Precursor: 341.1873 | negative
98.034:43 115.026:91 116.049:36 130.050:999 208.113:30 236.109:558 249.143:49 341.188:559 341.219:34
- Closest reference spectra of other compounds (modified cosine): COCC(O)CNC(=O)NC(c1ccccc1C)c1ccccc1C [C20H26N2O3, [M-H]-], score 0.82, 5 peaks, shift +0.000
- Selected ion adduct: [M-H]-
- Provide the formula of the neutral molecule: C20H26N2O3
- Proposed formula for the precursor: C20H25N2O3-
- Annotate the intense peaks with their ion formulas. 236.109 C16H14NO-, 130.050 C5H8NO3-, 115.026 C4H5NO3-
- Which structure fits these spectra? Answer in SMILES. COCC(O)CNC(=O)NC(c1cccc(C)c1)c1cccc(C)c1
- Instrument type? Bruker timsTOF Pro 2
- CE: 20 eV
- CCS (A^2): 191.7
